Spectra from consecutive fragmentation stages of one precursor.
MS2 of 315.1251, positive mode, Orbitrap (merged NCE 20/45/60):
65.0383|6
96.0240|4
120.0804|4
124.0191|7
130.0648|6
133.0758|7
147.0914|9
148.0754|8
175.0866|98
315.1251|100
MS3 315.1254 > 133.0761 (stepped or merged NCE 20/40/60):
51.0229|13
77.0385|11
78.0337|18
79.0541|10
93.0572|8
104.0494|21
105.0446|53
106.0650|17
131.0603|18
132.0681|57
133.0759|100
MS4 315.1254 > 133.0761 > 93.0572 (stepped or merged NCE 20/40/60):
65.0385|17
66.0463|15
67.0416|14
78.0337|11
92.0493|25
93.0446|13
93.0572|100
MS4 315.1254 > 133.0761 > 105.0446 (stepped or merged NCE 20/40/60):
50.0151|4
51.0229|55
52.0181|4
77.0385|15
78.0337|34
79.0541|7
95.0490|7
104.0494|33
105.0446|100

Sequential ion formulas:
C16H16FN4O2+ -(C8H7FN2O2)-> C8H9N2+ -(C2H2N)-> C6H7N+
C16H16FN4O2+ -(C8H7FN2O2)-> C8H9N2+ -(C2H4)-> C6H5N2+
Adduct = [M+H]+
Formula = C16H15FN4O2
Smiles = c1(C(=O)NCc2cncc(N3CCCC3=O)c2)cncc(F)c1
